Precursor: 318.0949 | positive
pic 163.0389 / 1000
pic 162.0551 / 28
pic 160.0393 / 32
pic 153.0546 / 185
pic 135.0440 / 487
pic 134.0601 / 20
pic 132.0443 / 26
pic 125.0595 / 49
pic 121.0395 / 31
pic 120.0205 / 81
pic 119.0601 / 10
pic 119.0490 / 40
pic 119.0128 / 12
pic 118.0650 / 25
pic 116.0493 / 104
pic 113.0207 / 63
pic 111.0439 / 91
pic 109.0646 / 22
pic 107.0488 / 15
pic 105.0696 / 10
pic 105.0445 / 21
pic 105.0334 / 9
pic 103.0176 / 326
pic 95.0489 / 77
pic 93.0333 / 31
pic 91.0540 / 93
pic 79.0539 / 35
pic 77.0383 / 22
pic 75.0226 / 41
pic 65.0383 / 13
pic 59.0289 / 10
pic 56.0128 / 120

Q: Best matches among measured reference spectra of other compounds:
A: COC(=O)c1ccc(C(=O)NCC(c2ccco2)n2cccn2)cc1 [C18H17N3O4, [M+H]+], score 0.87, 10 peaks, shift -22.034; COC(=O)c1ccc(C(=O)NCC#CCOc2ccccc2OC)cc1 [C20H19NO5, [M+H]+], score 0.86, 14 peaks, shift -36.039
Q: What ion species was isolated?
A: [M+H]+
Q: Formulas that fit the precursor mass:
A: C14H14F3NO4 (+0.4 ppm), C12H16F5NOS (+1.1 ppm), C10H19ClF2N3O2P (+1.5 ppm); 30 CHNOPSFCl formulas within 5 ppm
Q: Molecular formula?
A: C14H14F3NO4
Q: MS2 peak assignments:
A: 163.0389 C9H7O3+, 135.0440 C8H7O2+, 120.0205 C7H4O2+, 116.0493 C8H6N+, 103.0176 C7H3O+, 95.0489 C6H7O+, 91.0540 C7H7+, 56.0128 C2H2NO+
Q: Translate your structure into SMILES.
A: COC(=O)c1ccc(C(=O)N2CC(OCC(F)(F)F)C2)cc1
Q: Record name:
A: methyl 4-[3-(2,2,2-trifluoroethoxy)azetidine-1-carbonyl]benzoate
Q: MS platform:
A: Orbitrap ID-X
Q: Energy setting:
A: NCE 60%
